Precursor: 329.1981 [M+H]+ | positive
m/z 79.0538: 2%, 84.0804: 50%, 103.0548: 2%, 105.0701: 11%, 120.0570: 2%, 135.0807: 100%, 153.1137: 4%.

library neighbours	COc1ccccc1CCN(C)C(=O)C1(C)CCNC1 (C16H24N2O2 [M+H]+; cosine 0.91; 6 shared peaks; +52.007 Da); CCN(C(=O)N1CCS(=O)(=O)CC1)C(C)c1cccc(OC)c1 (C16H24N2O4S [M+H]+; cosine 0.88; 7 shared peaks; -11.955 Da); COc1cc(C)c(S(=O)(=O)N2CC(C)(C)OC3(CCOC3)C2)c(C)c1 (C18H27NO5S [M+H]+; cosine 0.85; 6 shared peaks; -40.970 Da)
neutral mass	328.1899
candidate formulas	C12H30Cl2N6 (-0.2 ppm), C18H24N4O2 (+2.7 ppm), C18H32OS2 (+4.2 ppm), C13H22F2N8 (-8.3 ppm); 29 CHNOPSFCl formulas within 10 ppm
formula	C18H24N4O2
fragments	153.1137 C7H13N4+, 135.0807 C9H11O+, 105.0701 C8H9+, 84.0804 C5H10N+
smiles	COc1ccc(C(C)CC(=O)N2CCC(n3ccnn3)CC2)cc1
instrument	Bruker timsTOF Pro 2
collision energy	40 eV
ccs	174.3
